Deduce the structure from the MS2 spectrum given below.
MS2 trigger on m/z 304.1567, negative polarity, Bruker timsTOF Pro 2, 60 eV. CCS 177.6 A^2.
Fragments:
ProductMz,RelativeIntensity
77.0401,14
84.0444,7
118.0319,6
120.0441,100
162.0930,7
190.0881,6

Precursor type [M-H]-; M(neutral) = 304.1567 + 1.0073 = 305.1640 Da.
Exam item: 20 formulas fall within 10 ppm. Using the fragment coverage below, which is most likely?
C10H23N7O2S +1.9 ppm, 96%
C15H20FN5O -4.0 ppm, 100%
C17H23NO4 +4.2 ppm, 100%
C12H21F2N5O2 -7.7 ppm, 96%
C10H20FN7O3 +9.2 ppm, 100%
Parsimony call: C17H23NO4 (+4.2 ppm, RDBE 7) beats C15H20FN5O, which covers the fragments equally but needs more heteroatom kinds.
My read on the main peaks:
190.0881 C11H12NO2-, loss of C6H10O2
162.0930 C10H12NO-, loss of C7H10O3
120.0441 C7H6NO-, loss of C10H16O3
118.0319 C7H4NO-, loss of C10H18O3
84.0444 C4H6NO-, loss of C13H16O3
77.0401 C6H5-, loss of C11H17NO4
Verdict: 3-(4-propoxyazepane-1-carbonyl)benzoic acid, formula C17H23NO4, SMILES CCCOC1CCCN(C(=O)c2cccc(C(=O)O)c2)CC1.
